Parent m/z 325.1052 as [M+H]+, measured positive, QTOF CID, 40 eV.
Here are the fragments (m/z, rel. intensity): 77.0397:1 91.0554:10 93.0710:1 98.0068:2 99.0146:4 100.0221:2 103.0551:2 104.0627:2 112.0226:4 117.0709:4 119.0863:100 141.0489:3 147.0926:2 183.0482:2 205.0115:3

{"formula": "C15H20N2O2S2", "smiles": "c1c(C)cc(C)c(S(=O)(=O)N(C)CCc2nccs2)c1C", "name": "N,2,4,6-tetramethyl-N-[2-(1,3-thiazol-2-yl)ethyl]benzene-1-sulfonamide"}
